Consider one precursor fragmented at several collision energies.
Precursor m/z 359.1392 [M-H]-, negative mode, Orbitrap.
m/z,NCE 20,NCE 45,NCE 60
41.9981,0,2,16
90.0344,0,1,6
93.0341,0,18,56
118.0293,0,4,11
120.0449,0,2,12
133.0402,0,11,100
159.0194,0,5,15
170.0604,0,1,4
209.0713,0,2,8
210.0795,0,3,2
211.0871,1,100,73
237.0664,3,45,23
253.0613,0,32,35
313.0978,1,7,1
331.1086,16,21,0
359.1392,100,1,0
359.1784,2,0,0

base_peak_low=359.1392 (C22H19N2O3-); base_peak_high=133.0402 (C7H5N2O-)
Fragments: 331.1086 C20H15N2O3-, 253.0613 C14H9N2O3-, 237.0664 C14H9N2O2-, 211.0871 C13H11N2O-, 159.0194 C8H3N2O2-, 133.0402 C7H5N2O-, 120.0449 C7H6NO-, 118.0293 C7H4NO-
Formula: C22H20N2O3
Smiles: CCOc1ccccc1C(=O)Nc1cccc(NC(=O)c2ccccc2)c1
